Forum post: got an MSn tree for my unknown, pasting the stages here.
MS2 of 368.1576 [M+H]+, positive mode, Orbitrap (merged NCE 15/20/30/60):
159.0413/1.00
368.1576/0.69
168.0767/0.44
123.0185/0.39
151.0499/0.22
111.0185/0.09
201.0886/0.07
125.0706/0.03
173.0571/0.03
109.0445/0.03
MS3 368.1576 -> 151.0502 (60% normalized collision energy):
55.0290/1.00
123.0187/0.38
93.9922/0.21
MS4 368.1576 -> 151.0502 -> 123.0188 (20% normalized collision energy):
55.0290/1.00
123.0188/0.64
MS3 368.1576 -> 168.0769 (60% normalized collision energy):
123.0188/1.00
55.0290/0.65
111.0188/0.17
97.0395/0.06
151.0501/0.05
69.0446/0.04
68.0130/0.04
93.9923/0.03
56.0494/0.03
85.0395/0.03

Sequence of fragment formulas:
C18H21F3N3O2+ -(C11H14F3N)-> C7H7N2O2+ -(C2H4)-> C5H3N2O2+
C18H21F3N3O2+ -(C11H11F3)-> C7H10N3O2+
Formula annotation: C18H20F3N3O2. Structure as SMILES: C1COc2c(C(=O)NC(c3cccc(C(F)(F)F)c3)C(C)C)cnn2C1. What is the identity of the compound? N-{2-methyl-1-[3-(trifluoromethyl)phenyl]propyl}-5H,6H,7H-pyrazolo[3,2-b][1,3]oxazine-3-carboxamide.
